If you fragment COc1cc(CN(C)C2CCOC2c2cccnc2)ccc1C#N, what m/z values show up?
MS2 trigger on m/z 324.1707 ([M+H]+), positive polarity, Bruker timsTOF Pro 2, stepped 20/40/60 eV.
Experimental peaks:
80.050 = 5 C5H6N+
93.058 = 8 C6H7N+
108.045 = 4 C6H6NO+
110.061 = 72 C6H8NO+
116.050 = 5 C8H6N+
146.061 = 44 C9H8NO+
215.119 = 21 C13H15N2O+
324.172 = 100 C19H22N3O2+
